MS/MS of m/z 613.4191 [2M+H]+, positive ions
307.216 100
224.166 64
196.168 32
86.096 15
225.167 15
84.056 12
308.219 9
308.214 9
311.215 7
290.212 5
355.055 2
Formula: C16H26N4O2
Fragments: 224.166 C13H22NO2+, 196.168 C12H22NO+, 86.096 C5H12N+, 84.056 C3H6N3+
Groups: amide, pyrazole
Smiles: CC(C)CC(NC(=O)C1CCCCC1)C(=O)Nc1cc[nH]n1
Name: 2-(cyclohexylformamido)-4-methyl-N-(1H-pyrazol-3-yl)pentanamide
Instrument: Bruker timsTOF Pro 2
Collision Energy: stepped 20/40/60 eV
